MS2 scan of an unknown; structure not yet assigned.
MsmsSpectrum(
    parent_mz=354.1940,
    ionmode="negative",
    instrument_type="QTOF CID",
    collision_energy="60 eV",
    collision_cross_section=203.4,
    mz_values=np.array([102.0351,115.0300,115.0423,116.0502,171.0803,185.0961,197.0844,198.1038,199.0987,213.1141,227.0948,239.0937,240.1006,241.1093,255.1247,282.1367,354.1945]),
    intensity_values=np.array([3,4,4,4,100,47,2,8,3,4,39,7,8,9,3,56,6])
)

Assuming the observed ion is [M-H]-, M is 354.1940 + 1.0073 = 355.2013 Da.
Mass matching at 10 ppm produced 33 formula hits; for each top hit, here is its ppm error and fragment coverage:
C10H27FN9O2P +1.0 ppm, 94%
C19H25N5O2 +1.3 ppm, 100%
C17H30N3O3P -3.4 ppm, 95%
C14H26ClN9 +3.7 ppm, 93%
C17H24F3N5 +8.2 ppm, 86%
With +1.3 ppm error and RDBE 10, C19H25N5O2 fits the fragments better than the alternatives.
Peak-by-peak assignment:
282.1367 C15H16N5O-, loss of C4H8O
255.1247 C14H15N4O-, loss of C5H9NO
241.1093 C13H13N4O-, loss of C6H11NO
240.1006 C15H14NO2-, loss of C4H10N4
239.0937 C13H11N4O-, loss of C6H13NO
227.0948 C12H11N4O-, loss of C7H13NO
213.1141 C12H13N4-, loss of C7H11NO2
116.0502 C8H6N-, loss of C11H18N4O2
115.0423 C8H5N-, loss of C11H19N4O2
Fragmentation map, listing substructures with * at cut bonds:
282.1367 *N1CCN(C(=O)c2ccc(-c3n[nH]c(CC)n3)cc2)CC1
Confirmed: CCc1nc(-c2ccc(C(=O)N3CCN(C(=O)C(C)C)CC3)cc2)n[nH]1 (C19H25N5O2).
